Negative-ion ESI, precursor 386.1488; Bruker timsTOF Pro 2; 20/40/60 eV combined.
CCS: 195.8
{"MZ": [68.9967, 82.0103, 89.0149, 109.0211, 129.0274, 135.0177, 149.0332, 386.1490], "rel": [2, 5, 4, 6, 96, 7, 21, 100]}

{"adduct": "[M-H]-", "formula": "C21H20F3N3O", "fragments": "149.0332 C5H4F3N2-; 135.0177 C4H2F3N2-; 129.0274 C5H3F2N2-; 109.0211 C5H2FN2-; 89.0149 C5HN2-", "groups": "amide, benzene ring, pyrazole, trifluoromethyl", "smiles": "O=C(Cn1ccc(C(F)(F)F)n1)NCCC(c1ccccc1)c1ccccc1", "name": "N-(3,3-diphenylpropyl)-2-[3-(trifluoromethyl)-1H-pyrazol-1-yl]acetamide"}
